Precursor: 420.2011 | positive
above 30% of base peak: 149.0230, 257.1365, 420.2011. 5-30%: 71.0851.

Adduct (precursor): [M+Na]+
Uncharged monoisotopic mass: 397.2114
Neutral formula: C21H27N5O3
Which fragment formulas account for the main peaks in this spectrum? 257.1365 C12H18N4NaO+
Which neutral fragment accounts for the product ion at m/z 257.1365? C9H9NO2
double_bond_equivalents: 11
Elucidated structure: COc1ccc(CNC(=O)N2CCN(C(=O)c3cc4n(n3)CCCC4)CC2)cc1
Instrument: Orbitrap ID-X
Which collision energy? stepped or merged NCE 20/45/60
